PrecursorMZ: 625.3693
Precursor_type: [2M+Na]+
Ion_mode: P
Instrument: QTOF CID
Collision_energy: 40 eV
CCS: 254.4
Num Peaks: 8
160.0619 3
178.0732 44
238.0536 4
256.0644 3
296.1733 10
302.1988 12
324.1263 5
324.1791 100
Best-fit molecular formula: C16H23N5O. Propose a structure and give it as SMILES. CN(C(=O)c1ccc2[nH]nnc2n1)C1CCCC1C(C)(C)C.
